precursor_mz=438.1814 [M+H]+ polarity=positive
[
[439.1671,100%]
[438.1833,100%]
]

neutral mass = 437.1739
formula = C27H23N3O3
instrument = Orbitrap ID-X
collision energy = 20% (normalized)
